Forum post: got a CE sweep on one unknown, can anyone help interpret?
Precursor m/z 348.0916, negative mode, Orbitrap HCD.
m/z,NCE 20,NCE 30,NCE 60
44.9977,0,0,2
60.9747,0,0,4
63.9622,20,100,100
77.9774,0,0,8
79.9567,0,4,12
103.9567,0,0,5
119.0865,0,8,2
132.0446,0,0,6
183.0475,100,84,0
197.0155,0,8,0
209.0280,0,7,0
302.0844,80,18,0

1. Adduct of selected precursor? [M+HCOO]-
2. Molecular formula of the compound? C16H17NO3S
3. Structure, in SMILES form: Cc1ccc(CS(=O)(=O)CC(=O)Nc2ccccc2)cc1
